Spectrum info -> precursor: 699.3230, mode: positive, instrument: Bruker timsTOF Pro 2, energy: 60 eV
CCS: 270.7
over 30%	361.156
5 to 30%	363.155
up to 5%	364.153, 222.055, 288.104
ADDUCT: [2M+Na]+
NEUTRAL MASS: 338.1664
FORMULA: C17H26N2O3S
RDBE: 6
SMILES: CCNC(=O)C1(NS(=O)(=O)c2ccc(C(C)C)cc2)CCCC1
